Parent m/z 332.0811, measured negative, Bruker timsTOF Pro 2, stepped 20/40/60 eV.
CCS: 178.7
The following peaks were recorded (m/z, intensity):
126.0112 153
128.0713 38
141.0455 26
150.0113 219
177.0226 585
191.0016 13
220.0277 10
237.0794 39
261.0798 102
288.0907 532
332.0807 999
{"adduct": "[M-H]-", "formula": "C16H16ClN3O3", "smiles": "O=C(O)C1CCCN(C(=O)c2cnn(-c3cccc(Cl)c3)c2)C1"}
